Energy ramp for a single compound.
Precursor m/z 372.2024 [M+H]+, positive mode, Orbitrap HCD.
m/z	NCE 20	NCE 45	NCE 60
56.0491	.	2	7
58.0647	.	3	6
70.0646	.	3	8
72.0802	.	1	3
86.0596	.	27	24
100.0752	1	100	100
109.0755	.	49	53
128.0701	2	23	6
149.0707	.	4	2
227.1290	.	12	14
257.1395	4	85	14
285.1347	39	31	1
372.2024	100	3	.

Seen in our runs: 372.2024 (C19H26N5O3+) tops the low-energy scan, 100.0752 (C5H10NO+) tops the high-energy scan.
{"fragments": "285.1347 C15H17N4O2+; 257.1395 C14H17N4O+; 227.1290 C13H15N4+; 128.0701 C6H10NO2+; 100.0752 C5H10NO+; 86.0596 C4H8NO+", "formula": "C19H25N5O3", "smiles": "Cc1cc(C)n(-c2nc3c(c(=O)n2CC(=O)N2CCOCC2)CCCC3)n1"}
